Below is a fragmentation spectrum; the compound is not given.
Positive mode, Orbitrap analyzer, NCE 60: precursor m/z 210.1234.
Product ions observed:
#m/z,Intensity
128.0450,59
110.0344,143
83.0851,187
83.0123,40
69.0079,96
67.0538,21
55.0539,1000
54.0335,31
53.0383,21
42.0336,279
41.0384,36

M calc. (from [M+H]+): 210.1234 - 1.0073 = 209.1161 Da
Filtering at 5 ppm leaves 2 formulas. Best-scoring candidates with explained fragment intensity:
C10H15N3O2 -1.4 ppm, 100%
C5H16ClN7 +2.6 ppm, 69%
Second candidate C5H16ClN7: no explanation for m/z 83.0851. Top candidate C10H15N3O2: C6H11+.
Fragment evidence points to C10H15N3O2; deviation -1.4 ppm, 5 rings plus double bonds.
Explained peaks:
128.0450 C4H6N3O2+, loss of C6H10
110.0344 C4H4N3O+, loss of C6H12O
83.0851 C6H11+, loss of C4H5N3O2
55.0539 C4H7+, loss of C6H9N3O2
41.0384 C3H5+, loss of C7H11N3O2
Product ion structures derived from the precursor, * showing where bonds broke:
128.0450 *n1nnc(C(=O)O)c1C
110.0344 *C(=O)c1nnn(*)c1C
83.0851 *CC1CCCC1
55.0539 *CCCC*
Hit: 1-(cyclopentylmethyl)-5-methyl-1H-1,2,3-triazole-4-carboxylic acid, C10H15N3O2, c1(C(=O)O)nnn(CC2CCCC2)c1C
